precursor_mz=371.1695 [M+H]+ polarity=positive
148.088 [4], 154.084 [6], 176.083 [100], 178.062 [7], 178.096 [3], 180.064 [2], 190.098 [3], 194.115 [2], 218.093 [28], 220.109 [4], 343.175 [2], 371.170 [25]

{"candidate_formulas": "C10H21F3N10S (-0.3 ppm), C17H21F3N4O2 (+1.5 ppm), C13H28FN4O3PS (+5.0 ppm), C15H23FN6O2S (+9.5 ppm); 78 CHNOPSFCl formulas within 10 ppm", "formula": "C17H21F3N4O2", "fragments": "220.109 C11H14N3O2+, 218.093 C11H12N3O2+, 178.096 C9H12N3O+, 154.084 C6H11F3N+", "smiles": "Cc1nc2cc(O)nn2c(C)c1CCC(=O)N1CCC(C(F)(F)F)CC1", "name": "3-{2-hydroxy-5,7-dimethylpyrazolo[1,5-a]pyrimidin-6-yl}-1-[4-(trifluoromethyl)piperidin-1-yl]propan-1-one", "instrument": "Bruker timsTOF Pro 2", "collision_energy": "40 eV", "ccs": "185.1"}
